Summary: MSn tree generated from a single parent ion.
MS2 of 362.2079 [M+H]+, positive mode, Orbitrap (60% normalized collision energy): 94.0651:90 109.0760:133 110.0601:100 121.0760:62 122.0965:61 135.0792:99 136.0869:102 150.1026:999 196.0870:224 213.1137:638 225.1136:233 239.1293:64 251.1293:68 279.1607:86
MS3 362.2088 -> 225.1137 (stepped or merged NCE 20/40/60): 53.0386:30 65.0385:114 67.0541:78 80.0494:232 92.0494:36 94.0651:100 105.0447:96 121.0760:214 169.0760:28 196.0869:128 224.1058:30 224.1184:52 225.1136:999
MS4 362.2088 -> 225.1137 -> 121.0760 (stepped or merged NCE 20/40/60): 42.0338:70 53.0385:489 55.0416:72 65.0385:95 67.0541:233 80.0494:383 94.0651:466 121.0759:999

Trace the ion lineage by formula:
C20H24N7+ -(C7H11N3)-> C13H13N4+ -(C6H4N2)-> C7H9N2+
Which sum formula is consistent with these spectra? C20H23N7
Can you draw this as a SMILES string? C1CC(c2n[nH]c(C)n2)CN(c2nc(-c3cccnc3)nc3c2CCC3)C1
